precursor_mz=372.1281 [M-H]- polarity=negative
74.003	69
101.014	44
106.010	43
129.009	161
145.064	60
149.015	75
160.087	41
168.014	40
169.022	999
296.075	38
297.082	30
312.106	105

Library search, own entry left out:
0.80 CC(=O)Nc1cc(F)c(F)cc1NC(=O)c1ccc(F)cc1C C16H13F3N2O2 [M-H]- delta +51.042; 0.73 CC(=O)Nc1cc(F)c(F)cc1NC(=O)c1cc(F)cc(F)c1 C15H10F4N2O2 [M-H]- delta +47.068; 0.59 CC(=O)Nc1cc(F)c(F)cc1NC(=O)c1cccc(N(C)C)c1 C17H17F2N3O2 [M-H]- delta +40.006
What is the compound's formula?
C18H17F2N5O2
What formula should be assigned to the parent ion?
C18H16F2N5O2-
Inferred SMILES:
CC(=O)Nc1cc(F)c(F)cc1NC(=O)c1cc(C)nc2c1c(C)nn2C
Identify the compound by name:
N-(2-acetamido-4,5-difluorophenyl)-1,3,6-trimethyl-1H-pyrazolo[3,4-b]pyridine-4-carboxamide
Which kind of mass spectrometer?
Bruker timsTOF Pro 2
Which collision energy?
60 eV
Collision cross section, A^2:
188.4
